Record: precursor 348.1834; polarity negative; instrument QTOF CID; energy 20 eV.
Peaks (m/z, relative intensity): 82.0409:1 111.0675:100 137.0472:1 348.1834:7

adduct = [M-H]-
neutral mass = 349.1903
formula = C20H23N5O
smiles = c1(C)n[nH]c(CNC(=O)NC(c2cccc(C)c2)c2cccc(C)c2)n1
name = 1-[bis(3-methylphenyl)methyl]-3-[(3-methyl-1H-1,2,4-triazol-5-yl)methyl]urea
